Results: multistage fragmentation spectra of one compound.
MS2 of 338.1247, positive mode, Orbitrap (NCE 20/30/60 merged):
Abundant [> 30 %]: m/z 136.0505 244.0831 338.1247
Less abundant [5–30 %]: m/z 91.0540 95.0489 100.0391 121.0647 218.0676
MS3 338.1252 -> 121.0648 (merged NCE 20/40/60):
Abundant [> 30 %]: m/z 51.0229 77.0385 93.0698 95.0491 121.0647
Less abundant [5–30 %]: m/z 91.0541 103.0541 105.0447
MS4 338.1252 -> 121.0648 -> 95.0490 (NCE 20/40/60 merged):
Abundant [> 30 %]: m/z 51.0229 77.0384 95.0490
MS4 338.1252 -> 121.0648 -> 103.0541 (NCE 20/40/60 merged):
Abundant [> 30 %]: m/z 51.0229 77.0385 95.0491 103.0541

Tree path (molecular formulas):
C17H16N5O3+ -(C9H7N5O2)-> C8H9O+ -(C2H2)-> C6H7O+
C17H16N5O3+ -(C9H7N5O2)-> C8H9O+ -(H2O)-> C8H7+
ADDUCT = [M+H]+
FORMULA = C17H15N5O3
SMILES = c1nn(CCOc2ccccc2)c2ncn(Cc3ccon3)c(=O)c12
